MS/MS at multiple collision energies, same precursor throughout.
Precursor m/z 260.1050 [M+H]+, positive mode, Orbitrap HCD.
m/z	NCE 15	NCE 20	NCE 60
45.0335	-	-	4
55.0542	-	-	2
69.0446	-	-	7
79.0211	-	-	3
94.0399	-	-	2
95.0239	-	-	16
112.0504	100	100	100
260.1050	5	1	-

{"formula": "C10H14FN3O4", "class": "Pyrimidine 2-deoxyribonucleosides", "smiles": "CC1(F)C(O)C(CO)OC1n1ccc(N)nc1=O"}
